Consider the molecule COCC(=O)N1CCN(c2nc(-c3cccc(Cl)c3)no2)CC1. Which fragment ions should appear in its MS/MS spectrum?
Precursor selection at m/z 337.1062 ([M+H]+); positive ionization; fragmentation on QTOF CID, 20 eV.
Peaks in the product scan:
tall, above 30% of base peak: m/z 125.071 185.093 337.106
medium, 5-30%: m/z 113.071 153.066 157.098
short, below 5%: m/z 127.087 179.001 277.085
